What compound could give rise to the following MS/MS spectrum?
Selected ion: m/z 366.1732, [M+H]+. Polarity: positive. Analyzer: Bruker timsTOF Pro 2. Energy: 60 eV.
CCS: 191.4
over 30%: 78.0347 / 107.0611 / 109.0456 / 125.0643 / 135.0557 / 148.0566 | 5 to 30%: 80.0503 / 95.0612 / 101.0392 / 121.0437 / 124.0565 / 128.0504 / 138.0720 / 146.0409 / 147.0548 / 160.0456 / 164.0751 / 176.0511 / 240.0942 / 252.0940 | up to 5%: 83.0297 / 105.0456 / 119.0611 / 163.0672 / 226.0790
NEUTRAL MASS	365.1652
PRECURSOR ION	C20H21FN5O+
FRAGMENTS	147.0548 C8H7N2O+; 135.0557 C7H7N2O+; 109.0456 C7H6F+
DIAGNOSTIC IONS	109.0456 = fluorobenzyl
FORMULA	C20H20FN5O
RDBE	13
GROUPS	amide; benzene ring; pyridine; aryl fluoride
SMILES	c1ccnc(N(C(=O)c2cn(-c3ccc(F)cc3C)nn2)C2CCCC2)c1
